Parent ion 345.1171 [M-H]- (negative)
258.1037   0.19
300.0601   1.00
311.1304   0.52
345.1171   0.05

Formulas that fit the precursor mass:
C13H21F3O7 (+1.3 ppm), C19H22O4S (+1.4 ppm), C16H23FO5S (-1.9 ppm), C20H18N4S (-2.4 ppm), C13H23N4O3PS (+4.4 ppm); 38 CHNOPSFCl formulas within 5 ppm
Proposed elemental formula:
C20H18N4S
Top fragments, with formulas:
300.0601 C18H10N3S-; 258.1037 C17H12N3-
Annotation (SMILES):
CCNC(=S)Nc1ccc(-c2nccc3c2[nH]c2ccccc23)cc1
Which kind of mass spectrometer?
Orbitrap ID-X
Energy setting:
NCE 20%
